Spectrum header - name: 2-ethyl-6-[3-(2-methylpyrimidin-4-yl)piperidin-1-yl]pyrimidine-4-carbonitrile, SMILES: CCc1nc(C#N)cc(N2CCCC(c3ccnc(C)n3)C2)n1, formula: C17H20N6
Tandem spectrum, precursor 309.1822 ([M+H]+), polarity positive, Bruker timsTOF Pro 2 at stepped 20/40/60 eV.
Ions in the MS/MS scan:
strong (>30%): 309.183
medium (5-30%): 121.078 135.092 145.076 146.084 161.108
weak (<5%): 77.039 106.041 108.069 133.074 161.083 187.098 215.130
CCS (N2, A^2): 173.9
